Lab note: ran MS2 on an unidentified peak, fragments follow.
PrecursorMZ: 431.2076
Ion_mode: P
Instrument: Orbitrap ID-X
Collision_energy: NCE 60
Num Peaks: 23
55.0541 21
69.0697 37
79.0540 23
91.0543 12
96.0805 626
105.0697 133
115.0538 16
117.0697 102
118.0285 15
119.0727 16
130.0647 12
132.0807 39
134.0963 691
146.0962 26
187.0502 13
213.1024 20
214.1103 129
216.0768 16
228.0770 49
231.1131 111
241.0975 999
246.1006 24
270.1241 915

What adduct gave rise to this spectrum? [M+H]+. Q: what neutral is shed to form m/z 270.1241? C10H11NO. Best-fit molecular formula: C25H26N4O3. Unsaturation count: 15. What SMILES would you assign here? O=C(NCC(=O)N1CCc2ccccc2C1)c1ccc2c(=O)n3c(nc2c1)CCCCC3.
